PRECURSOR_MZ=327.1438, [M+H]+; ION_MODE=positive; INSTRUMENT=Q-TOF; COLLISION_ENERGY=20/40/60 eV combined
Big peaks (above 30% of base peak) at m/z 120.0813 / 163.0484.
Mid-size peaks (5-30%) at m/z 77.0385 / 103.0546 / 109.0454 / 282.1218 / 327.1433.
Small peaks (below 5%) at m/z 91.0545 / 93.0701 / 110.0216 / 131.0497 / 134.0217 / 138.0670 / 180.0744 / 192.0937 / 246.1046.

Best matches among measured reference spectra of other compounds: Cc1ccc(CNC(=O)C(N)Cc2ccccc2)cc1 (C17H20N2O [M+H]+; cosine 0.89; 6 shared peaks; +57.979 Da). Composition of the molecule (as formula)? C15H17F3N4O. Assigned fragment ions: 282.1218 C14H15F3N3+; 163.0484 C6H6F3N2+; 138.0670 C6H8N3O+; 120.0813 C8H10N+; 103.0546 C8H7+; 93.0701 C7H9+; 91.0545 C7H7+; 77.0385 C6H5+. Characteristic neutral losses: CH3NO (formamide (or NH3 + CO)) to 282.1218. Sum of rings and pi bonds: 8. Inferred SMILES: Cn1cc(CNC(=O)C(N)Cc2ccccc2)c(C(F)(F)F)n1.
